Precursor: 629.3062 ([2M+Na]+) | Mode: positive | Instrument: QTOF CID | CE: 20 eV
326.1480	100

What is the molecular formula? C16H21N3O3
Write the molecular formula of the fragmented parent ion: C32H42N6NaO6+
